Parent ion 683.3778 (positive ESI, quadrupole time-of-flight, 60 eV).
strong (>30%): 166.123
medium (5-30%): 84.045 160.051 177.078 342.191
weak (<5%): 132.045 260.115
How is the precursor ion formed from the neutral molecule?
[2M+H]+
Molecular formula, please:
C18H23N5O2
Which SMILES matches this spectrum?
Cn1nnc2cc(C(=O)NC3CC(=O)N(C4CCCCC4)C3)ccc21
